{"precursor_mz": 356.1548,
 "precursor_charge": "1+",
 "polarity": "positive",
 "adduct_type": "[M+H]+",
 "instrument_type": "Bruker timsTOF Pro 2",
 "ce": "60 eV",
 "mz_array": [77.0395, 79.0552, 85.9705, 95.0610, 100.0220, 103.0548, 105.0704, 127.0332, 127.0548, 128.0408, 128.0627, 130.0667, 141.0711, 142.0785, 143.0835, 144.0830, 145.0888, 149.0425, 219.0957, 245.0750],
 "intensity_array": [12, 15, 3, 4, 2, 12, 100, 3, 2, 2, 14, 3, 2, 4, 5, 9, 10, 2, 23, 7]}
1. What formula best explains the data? C18H21N5OS
2. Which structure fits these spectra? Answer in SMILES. Cc1ccc(Cc2sc(NC(=O)Nc3c(C)n[nH]c3C)nc2C)cc1
3. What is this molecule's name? 3-(3,5-dimethyl-1H-pyrazol-4-yl)-1-{4-methyl-5-[(4-methylphenyl)methyl]-1,3-thiazol-2-yl}urea
